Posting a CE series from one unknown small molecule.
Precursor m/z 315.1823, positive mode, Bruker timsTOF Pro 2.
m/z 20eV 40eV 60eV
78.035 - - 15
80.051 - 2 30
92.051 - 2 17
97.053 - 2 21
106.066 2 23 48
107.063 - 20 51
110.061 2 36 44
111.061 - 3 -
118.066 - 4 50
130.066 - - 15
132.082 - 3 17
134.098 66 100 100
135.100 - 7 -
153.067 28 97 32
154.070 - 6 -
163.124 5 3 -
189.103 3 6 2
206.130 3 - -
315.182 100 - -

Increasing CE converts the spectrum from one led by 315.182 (C17H23N4O2+) to one led by 134.098 (C9H12N+).
1. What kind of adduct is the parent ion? [M+H]+
2. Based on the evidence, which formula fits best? C17H22N4O2
3. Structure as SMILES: Cc1cc(CCNC(=O)N2CC(C)(C)C2c2cccnc2)on1
